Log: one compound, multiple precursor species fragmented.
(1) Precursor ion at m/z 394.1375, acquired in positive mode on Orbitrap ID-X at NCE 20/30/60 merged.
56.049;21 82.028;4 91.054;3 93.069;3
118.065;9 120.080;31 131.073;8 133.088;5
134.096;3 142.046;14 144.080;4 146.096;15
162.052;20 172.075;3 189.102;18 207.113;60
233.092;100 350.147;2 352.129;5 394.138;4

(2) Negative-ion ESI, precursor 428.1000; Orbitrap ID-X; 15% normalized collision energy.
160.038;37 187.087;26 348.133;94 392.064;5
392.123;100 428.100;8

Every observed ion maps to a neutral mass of 393.1302 from 394.1375 as [M+H]+; 393.1306 from 428.1000 as [M+Cl]-.
1. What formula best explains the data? C19H18F3N3O3
2. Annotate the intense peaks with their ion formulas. from the [M+Cl]- precursor, 392.123 C19H17F3N3O3-, 348.133 C18H17F3N3O-, 187.087 C11H11N2O-, 160.038 C7H5F3N-
3. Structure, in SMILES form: FC(F)(F)c1ccccc1NC(=O)NCC1CN(c2ccc(C)cc2)C(=O)O1
